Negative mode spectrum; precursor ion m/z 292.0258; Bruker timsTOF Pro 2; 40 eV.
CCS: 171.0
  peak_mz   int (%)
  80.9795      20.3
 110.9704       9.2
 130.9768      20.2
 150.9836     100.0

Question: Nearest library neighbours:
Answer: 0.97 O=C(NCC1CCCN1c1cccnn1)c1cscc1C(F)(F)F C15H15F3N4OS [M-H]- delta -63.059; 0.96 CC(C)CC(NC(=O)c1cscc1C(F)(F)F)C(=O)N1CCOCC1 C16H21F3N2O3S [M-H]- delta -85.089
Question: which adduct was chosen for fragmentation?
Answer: [M-H]-
Question: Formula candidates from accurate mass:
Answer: C11H10F3NO3S (-0.9 ppm), C6H11ClF3N5OS (+2.0 ppm), C14H4FN5O2 (-6.2 ppm), C8H18Cl2NO4P (-6.7 ppm), C17H8FNOS (+6.9 ppm); 56 CHNOPSFCl formulas within 10 ppm
Question: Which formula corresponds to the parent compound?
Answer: C11H10F3NO3S
Question: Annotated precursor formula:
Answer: C11H9F3NO3S-
Question: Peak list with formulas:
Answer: 150.9836 C5H2F3S-; 130.9768 C5HF2S-; 110.9704 C5FS-; 80.9795 C4HS-
Question: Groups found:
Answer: carboxylic acid, amide, thiophene, trifluoromethyl
Question: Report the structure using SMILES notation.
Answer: O=C(NCC1(C(=O)O)CC1)c1cscc1C(F)(F)F
